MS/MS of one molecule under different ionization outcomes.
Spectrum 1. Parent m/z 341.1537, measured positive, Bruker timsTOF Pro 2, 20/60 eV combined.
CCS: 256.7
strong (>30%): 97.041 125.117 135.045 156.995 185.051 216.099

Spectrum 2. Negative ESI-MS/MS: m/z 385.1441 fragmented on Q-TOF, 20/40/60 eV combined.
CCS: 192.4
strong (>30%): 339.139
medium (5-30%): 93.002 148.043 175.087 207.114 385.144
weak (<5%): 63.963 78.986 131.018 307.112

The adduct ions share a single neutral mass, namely 340.1464 from 341.1537 as [M+H]+; 340.1459 from 385.1441 as [M+HCOO]-.
- What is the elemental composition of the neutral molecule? C16H24N2O4S
- Which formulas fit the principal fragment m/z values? from the [M+H]+ precursor, 156.995 C6H5O3S+; 97.041 C4H5N2O+
- Molecular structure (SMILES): COc1ccccc1C(C)(C)NC(=O)NC1CCCS(=O)(=O)C1
